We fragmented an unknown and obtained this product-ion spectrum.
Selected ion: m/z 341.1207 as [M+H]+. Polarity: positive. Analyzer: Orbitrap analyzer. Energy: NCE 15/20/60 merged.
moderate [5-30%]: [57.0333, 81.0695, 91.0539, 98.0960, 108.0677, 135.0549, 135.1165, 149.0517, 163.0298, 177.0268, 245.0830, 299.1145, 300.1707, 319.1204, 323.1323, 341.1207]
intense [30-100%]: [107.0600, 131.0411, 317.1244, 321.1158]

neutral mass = 340.1147
precursor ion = C15H16F3N4O2+
fragments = 321.1158 C15H15F2N4O2+, 245.0830 C12H10FN4O+, 177.0268 C6H4F3N2O+, 135.0549 C7H7N2O+, 131.0411 C5H5F2N2+, 108.0677 C6H8N2+, 107.0600 C6H7N2+, 57.0333 C3H5O+
neutral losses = FH (hydrogen fluoride) to 321.1158
formula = C15H15F3N4O2
rdbe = 9
groups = amide, benzene ring, pyrazole, trifluoromethyl
smiles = CCC(=O)Nc1ccc(NC(=O)c2cc(C(F)(F)F)nn2C)cc1
